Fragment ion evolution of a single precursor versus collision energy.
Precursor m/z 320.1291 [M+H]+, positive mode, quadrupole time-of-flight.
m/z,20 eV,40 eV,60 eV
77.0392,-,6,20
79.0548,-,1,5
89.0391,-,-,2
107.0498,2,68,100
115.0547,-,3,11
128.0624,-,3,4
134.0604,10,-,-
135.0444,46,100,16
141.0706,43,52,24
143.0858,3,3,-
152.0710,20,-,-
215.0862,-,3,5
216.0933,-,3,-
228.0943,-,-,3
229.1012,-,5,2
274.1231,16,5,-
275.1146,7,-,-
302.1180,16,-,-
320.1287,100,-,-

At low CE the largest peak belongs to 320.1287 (C20H18NO3+); by high CE, 107.0498 (C7H7O+) is largest.
- Assign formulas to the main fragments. 302.1180 C20H16NO2+, 274.1231 C19H16NO+, 152.0710 C8H10NO2+, 141.0706 C11H9+, 135.0444 C8H7O2+, 107.0498 C7H7O+, 77.0392 C6H5+
- What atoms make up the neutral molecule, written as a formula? C20H17NO3
- Which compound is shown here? 4-{[2-(naphthalen-1-yl)acetamido]methyl}benzoic acid
- Structure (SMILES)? O=C(Cc1cccc2ccccc12)NCc1ccc(C(=O)O)cc1
